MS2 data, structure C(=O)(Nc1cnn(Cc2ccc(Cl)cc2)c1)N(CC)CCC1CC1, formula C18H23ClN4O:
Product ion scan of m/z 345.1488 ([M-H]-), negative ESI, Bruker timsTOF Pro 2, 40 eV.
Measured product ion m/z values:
strong (>30%): 81.033 108.021 108.056 148.088
medium (5-30%): 122.072 151.062 162.102 162.107 176.118 191.093
weak (<5%): 176.123 232.027
